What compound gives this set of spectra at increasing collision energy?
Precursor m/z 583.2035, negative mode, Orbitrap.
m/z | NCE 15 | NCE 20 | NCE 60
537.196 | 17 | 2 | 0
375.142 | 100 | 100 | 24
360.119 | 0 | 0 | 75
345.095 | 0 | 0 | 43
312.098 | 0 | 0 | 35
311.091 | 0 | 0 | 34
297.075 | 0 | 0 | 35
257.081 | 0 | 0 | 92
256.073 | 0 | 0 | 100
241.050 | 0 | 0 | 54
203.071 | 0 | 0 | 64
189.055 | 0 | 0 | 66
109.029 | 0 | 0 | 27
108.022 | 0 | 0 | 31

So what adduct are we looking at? [M+HCOO]-
Identify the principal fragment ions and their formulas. 537.196 C26H33O12-, 360.119 C19H20O7-, 345.095 C18H17O7-, 312.098 C18H16O5-, 311.091 C18H15O5-, 297.075 C17H13O5-, 257.081 C15H13O4-, 256.073 C15H12O4-
Formula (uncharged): C26H34O12
Classify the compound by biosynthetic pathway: Shikimates and Phenylpropanoids; Lignans
Assigned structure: COc1cc2c(cc1O)C(c1ccc(OC3OC(CO)C(O)C(O)C3O)c(OC)c1)C(CO)C(O)(CO)C2
Compound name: (+)-Cycloolivil glucoside
Reported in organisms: Stereospermum cylindricum
